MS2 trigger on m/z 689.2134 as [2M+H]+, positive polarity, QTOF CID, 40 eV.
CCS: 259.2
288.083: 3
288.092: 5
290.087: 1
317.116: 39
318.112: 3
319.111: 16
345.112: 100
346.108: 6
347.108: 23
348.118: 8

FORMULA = C17H17ClN4O2
SMILES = C(=O)(Nc1ccc(N2CCNC(=O)C2)nc1)c1cccc(Cl)c1C
